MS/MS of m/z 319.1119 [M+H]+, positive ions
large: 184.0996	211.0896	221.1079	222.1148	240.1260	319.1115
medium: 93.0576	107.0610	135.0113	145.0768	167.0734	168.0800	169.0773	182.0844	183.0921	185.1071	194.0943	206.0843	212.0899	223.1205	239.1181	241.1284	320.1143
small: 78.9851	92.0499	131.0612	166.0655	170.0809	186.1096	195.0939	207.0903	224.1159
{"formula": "C16H18N2O3S", "fragments": "240.1260 C15H16N2O+; 221.1079 C15H13N2+; 183.0921 C12H11N2+", "smiles": "N(c1ccccc1)c1ccccc1NC(=O)C(C)S(C)(=O)=O", "instrument": "Bruker timsTOF Pro 2", "collision_energy": "20/40/60 eV combined", "ccs": "170.2"}
